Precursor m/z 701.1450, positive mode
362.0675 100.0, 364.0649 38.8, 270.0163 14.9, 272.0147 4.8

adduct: [2M+Na]+
neutral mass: 339.0775
formula: C18H14ClN3O2
instrument: Bruker timsTOF Pro 2
collision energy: 40 eV
ccs: 276.5
